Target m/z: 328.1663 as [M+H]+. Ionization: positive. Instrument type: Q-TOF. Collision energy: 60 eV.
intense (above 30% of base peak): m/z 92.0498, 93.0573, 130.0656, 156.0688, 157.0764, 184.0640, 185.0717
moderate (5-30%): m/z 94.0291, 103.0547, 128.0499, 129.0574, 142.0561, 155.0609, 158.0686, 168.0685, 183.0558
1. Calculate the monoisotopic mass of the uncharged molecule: 327.1583
2. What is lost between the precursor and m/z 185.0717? C7H13NO2
3. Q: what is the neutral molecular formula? C18H21N3O3
4. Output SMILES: O=C(NC1CCCCC1O)c1ncccc1OCc1ccncc1
5. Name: N-[(1R,2R)-2-hydroxycyclohexyl]-3-[(pyridin-4-yl)methoxy]pyridine-2-carboxamide
